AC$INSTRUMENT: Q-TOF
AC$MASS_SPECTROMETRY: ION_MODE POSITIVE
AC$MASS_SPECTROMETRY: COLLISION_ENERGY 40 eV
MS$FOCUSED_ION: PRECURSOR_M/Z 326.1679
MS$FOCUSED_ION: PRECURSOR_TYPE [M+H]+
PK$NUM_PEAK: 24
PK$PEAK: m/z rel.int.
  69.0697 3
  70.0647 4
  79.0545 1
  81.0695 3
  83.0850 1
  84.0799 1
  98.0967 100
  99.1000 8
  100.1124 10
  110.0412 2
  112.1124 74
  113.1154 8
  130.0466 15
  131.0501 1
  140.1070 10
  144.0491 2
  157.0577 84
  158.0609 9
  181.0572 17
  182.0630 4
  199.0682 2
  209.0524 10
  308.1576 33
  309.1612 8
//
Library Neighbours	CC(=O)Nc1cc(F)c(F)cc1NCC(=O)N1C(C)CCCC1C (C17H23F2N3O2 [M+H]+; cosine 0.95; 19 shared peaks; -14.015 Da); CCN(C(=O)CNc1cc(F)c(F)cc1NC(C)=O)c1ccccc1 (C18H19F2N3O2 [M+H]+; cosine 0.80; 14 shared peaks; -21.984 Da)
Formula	C16H21F2N3O2
Precursor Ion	C16H22F2N3O2+
Smiles	c1(F)cc(NCC(=O)N2CCCC(C)C2)c(NC(C)=O)cc1F
